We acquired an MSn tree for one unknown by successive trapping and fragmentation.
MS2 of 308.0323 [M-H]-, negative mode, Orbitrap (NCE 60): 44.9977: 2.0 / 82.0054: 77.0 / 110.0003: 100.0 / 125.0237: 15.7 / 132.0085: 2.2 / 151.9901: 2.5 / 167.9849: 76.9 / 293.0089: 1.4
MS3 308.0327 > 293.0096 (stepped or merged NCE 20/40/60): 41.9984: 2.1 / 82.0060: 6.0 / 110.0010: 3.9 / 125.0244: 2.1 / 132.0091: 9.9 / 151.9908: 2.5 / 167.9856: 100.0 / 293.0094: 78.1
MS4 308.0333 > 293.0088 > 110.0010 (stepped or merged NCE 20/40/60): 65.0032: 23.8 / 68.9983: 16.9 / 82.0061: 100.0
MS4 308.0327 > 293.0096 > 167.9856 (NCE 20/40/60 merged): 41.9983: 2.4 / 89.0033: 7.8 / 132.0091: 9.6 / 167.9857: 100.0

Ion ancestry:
C14H11ClNO5- -(CH3)-> C13H8ClNO5- -(C6H5O3)-> C7H3ClNO2-
{"formula": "C14H12ClNO5", "smiles": "N(C(=O)c1cc(=O)c(OC)co1)c1ccc(OC)c(Cl)c1"}
